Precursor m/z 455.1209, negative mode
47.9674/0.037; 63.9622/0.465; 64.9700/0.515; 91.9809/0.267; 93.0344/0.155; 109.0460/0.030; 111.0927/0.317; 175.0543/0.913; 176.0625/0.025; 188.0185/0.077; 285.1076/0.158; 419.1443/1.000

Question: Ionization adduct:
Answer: [M+Cl]-
Question: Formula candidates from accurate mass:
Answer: C21H25FN2O4S (-1.0 ppm), C22H26FO5P (+3.1 ppm), C12H24F3N6O5P (+4.1 ppm); 96 CHNOPSFCl formulas within 5 ppm
Question: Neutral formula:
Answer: C21H25FN2O4S
Question: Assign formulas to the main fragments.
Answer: 419.1443 C21H24FN2O4S-, 175.0543 C6H11N2O2S-, 64.9700 HO2S-
Question: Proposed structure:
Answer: O=C(COc1ccccc1)N1CCC(CNS(=O)(=O)Cc2cccc(F)c2)CC1
Question: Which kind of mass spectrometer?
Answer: Orbitrap ID-X, MSn scans merged into one pseudo-MS2
Question: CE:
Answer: stepped or merged NCE 15/20/40/60
